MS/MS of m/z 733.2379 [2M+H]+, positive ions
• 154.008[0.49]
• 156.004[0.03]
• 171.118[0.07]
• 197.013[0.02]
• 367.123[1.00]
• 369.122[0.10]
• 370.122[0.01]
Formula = C19H18N4O2S
Fragments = 367.123 C19H19N4O2S+, 171.118 C13H15+, 154.008 C5H4N3OS+
Smiles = O=C(NC1CC2CC1CC2c1ccccc1)c1nnc(-c2cscn2)o1
Instrument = Bruker timsTOF Pro 2
Collision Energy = 40 eV
Ccs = 267.1
